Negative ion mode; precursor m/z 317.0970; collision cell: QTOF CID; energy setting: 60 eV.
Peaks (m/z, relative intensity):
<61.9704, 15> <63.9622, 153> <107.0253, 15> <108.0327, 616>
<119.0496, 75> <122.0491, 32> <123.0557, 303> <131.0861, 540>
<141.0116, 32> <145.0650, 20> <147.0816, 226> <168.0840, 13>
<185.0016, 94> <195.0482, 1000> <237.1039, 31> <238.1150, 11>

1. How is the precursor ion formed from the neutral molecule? [M-H]-
2. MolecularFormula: C16H18N2O3S
3. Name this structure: N-(1-methyl-6-oxo-1,6-dihydropyridin-3-yl)-5,6,7,8-tetrahydronaphthalene-2-sulfonamide
4. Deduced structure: Cn1cc(NS(=O)(=O)c2ccc3c(c2)CCCC3)ccc1=O
